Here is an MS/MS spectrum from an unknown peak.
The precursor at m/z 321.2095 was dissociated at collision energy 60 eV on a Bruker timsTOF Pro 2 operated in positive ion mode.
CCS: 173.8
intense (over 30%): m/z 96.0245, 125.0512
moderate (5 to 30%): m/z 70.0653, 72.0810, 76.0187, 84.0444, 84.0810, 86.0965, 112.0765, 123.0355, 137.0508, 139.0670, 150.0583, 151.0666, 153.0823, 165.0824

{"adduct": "[M+H]+", "formula": "C17H25FN4O", "smiles": "C1CN(C2CCN(C(C)C)C2=O)CCCN1c1cncc(F)c1", "name": "3-[4-(5-fluoropyridin-3-yl)-1,4-diazepan-1-yl]-1-(propan-2-yl)pyrrolidin-2-one"}
